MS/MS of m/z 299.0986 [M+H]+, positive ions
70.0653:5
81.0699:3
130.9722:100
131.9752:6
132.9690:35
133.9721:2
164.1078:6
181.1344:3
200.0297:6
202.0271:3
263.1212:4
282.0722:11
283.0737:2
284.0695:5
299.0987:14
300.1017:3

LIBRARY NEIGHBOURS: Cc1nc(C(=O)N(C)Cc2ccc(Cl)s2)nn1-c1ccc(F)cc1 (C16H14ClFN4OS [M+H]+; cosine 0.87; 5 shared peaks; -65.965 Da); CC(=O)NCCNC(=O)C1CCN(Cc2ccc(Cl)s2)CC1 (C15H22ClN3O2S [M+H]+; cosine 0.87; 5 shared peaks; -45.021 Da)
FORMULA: C14H19ClN2OS
FRAGMENTS: 282.0722 C14H17ClNOS+, 263.1212 C14H19N2OS+, 200.0297 C9H11ClNS+, 164.1078 C10H14NO+, 130.9722 C5H4ClS+, 70.0653 C4H8N+
NEUTRAL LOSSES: H3N (ammonia) to 282.0722; ClH (hydrogen chloride) to 263.1212
RDBE: 6
GROUPS: amide, primary amine, thiophene, aryl chloride
SMILES: C1CCC1(N)CC(=O)N(CC=C)Cc1ccc(Cl)s1
NAME: 2-(1-aminocyclobutyl)-N-[(5-chlorothiophen-2-yl)methyl]-N-(prop-2-en-1-yl)acetamide
INSTRUMENT: Bruker timsTOF Pro 2
COLLISION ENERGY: 20 eV
CCS: 170.3
